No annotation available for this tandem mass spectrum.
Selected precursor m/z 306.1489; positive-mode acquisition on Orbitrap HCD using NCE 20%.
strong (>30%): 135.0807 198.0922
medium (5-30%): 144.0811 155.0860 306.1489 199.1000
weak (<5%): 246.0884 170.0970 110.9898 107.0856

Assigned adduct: [M+H]+. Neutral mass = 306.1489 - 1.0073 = 305.1416 Da.
Only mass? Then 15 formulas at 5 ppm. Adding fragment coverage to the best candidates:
C20H19NO2 +0.1 ppm, 96%
C10H17F2N7O2 +1.5 ppm, 84%
C7H18F3N7O3 -2.3 ppm, 96%
C17H20FNO3 -3.6 ppm, 96%
C8H22F2N5O3P -4.0 ppm, 91%
Tied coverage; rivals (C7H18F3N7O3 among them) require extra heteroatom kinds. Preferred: C20H19NO2, +0.1 ppm, RDBE 12.
With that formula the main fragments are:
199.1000 C13H13NO+, loss of C7H7O
198.0922 C13H12NO+, loss of C7H8O
170.0970 C12H12N+, loss of C8H8O2
144.0811 C10H10N+, loss of C10H10O2
135.0807 C9H11O+, loss of C11H9NO
Structure: Cc1ccc(OC(C)C(=O)Nc2cccc3ccccc23)cc1 (C20H19NO2).
